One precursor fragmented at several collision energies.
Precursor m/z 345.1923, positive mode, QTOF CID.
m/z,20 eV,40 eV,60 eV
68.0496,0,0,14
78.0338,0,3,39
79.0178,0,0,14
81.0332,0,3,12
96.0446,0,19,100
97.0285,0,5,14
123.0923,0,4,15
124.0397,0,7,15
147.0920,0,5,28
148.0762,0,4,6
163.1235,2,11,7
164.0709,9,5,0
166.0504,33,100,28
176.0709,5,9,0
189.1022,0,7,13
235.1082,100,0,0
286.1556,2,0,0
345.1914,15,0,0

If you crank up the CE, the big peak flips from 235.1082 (C12H15N2O3+) to 96.0446 (C5H6NO+).
Which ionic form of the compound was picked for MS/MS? [M+H]+. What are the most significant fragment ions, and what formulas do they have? 235.1082 C12H15N2O3+; 189.1022 C11H13N2O+; 166.0504 C8H8NO3+; 163.1235 C10H15N2+; 147.0920 C9H11N2+; 124.0397 C6H6NO2+; 123.0923 C7H11N2+; 97.0285 C5H5O2+. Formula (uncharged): C18H24N4O3. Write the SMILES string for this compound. CC(=O)NCc1ccc(C(=O)N2CCCC2c2c(C)nn(C)c2C)o1.
